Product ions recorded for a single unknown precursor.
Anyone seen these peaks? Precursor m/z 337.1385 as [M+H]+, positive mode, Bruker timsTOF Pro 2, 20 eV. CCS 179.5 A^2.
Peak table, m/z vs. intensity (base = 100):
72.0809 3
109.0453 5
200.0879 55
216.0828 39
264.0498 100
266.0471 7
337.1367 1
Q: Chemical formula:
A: C17H21FN2O2S
Q: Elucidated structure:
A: CCN(CC)S(=O)(=O)c1ccc(NCc2ccccc2F)cc1
Q: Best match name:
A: N,N-diethyl-4-{[(2-fluorophenyl)methyl]amino}benzene-1-sulfonamide
